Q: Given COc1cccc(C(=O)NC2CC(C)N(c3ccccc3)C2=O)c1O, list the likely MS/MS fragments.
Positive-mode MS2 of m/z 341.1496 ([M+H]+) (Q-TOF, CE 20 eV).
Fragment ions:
<peaks>
120.0816 0.02 = C8H10N+
151.0398 1.00 = C8H7O3+
174.0921 0.12 = C11H12NO+
191.1186 0.32 = C11H15N2O+
323.1393 0.19 = C19H19N2O3+
341.1500 0.48 = C19H21N2O4+
</peaks>
